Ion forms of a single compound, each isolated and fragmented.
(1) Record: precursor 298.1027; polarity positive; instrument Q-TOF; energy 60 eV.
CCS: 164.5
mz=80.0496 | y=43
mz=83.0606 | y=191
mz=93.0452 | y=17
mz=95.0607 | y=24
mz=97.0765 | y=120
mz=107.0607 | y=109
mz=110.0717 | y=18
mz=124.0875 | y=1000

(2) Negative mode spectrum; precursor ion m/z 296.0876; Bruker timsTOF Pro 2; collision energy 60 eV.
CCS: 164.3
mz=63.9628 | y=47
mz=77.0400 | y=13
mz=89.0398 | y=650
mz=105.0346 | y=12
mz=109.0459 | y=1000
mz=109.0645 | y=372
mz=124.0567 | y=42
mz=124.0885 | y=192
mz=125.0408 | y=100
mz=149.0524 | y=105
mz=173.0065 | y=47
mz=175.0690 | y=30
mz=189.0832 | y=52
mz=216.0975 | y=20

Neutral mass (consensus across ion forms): 297.0954 from 298.1027 as [M+H]+, 297.0949 from 296.0876 as [M-H]-
1. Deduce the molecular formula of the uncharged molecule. C13H16FN3O2S
2. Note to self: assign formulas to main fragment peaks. from the [M-H]- precursor, 124.0885 C6H10N3-; 109.0459 C7H6F-; 89.0398 C7H5-; 63.9628 O2S-
3. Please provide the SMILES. Cc1ccc(S(=O)(=O)Nc2c(C)c(C)nn2C)cc1F
